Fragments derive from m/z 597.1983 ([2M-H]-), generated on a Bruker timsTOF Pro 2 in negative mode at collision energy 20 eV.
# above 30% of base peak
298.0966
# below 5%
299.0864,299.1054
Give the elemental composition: C13H18ClN3O3
Key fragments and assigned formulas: 298.0966 C13H17ClN3O3-
Calculate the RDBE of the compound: 6
